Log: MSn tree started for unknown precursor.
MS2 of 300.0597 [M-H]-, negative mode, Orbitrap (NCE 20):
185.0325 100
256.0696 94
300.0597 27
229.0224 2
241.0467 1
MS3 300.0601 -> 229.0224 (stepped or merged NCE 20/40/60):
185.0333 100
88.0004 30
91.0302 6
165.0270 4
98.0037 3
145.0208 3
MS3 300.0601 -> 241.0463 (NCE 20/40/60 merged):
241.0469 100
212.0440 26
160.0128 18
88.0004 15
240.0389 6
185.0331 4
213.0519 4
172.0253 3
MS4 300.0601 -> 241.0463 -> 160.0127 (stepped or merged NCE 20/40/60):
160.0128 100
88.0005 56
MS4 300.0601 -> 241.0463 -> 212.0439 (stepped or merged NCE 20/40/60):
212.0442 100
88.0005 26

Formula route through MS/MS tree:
C12H9F3N3O3- -(C2H3O2)-> C10H6F3N3O- -(CHO)-> C9H5F3N3-
Q: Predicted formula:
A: C12H10F3N3O3
Q: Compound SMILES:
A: CC(NC(=O)c1ccn2cc(C(F)(F)F)nc2c1)C(=O)O
